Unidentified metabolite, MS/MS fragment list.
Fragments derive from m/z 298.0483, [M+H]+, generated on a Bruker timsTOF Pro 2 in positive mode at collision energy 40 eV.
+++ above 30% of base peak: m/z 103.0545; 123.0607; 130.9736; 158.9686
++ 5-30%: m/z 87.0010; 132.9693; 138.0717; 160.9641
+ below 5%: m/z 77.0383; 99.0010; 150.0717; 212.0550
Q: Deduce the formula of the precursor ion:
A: C12H13FN3OS2+
Q: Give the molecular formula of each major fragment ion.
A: 158.9686 C4H3N2OS2+; 150.0717 C9H9FN+; 138.0717 C8H9FN+; 130.9736 C3H3N2S2+; 123.0607 C8H8F+; 103.0545 C8H7+; 87.0010 C2H3N2S+; 77.0383 C6H5+
Q: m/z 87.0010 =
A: C2H3N2S+
Q: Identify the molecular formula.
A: C12H12FN3OS2
Q: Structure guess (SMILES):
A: O=C(CSc1nncs1)NCCc1ccccc1F
